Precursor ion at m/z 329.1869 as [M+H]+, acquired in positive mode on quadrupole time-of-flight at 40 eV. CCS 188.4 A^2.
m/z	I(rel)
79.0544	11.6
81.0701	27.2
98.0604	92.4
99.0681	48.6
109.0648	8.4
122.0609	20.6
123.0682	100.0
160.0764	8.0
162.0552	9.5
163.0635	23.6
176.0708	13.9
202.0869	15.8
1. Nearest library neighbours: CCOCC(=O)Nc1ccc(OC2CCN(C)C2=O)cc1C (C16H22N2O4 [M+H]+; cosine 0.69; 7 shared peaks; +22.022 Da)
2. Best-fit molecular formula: C19H24N2O3
3. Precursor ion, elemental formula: C19H25N2O3+
4. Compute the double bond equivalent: 9
5. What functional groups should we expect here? amide; lactam; benzene ring
6. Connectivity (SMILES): Cc1cc(OC2CCN(C)C2=O)ccc1NC(=O)C1CC1C1CC1
